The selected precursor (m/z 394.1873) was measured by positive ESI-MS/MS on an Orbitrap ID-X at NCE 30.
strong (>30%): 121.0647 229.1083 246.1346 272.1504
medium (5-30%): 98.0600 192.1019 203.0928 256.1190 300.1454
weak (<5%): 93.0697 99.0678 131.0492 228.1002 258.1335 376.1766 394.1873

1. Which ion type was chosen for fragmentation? [M+H]+
2. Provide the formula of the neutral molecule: C21H23N5O3
3. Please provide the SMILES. C(CNC(=O)C(C)Oc1ccccc1)n1nc(-c2cccnc2)n(C2CC2)c1=O
